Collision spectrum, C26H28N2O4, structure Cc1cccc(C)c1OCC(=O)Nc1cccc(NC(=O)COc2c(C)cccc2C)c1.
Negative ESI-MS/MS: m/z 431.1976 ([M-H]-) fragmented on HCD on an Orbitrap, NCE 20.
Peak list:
mz	rel_int	Ion
121.0648	47	C8H9O-
251.1171	8	C16H15N2O-
270.1118	15
309.1226	12	C18H17N2O3-
315.1850	11
373.1903	100	C24H25N2O2-
431.1961	48	C26H27N2O4-
